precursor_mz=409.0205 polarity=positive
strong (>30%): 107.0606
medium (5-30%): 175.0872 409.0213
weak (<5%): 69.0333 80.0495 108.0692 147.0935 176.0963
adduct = [M+H]+
formula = C17H17BrN2O3S
precursor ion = C17H18BrN2O3S+
groups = amide, aniline nitrogen, sulfonamide, benzene ring, aryl bromide
smiles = Cc1ccc(Br)cc1S(=O)(=O)Nc1ccc(NC(=O)C2CC2)cc1
instrument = Bruker timsTOF Pro 2
collision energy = stepped 20/40/60 eV
ccs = 191.2
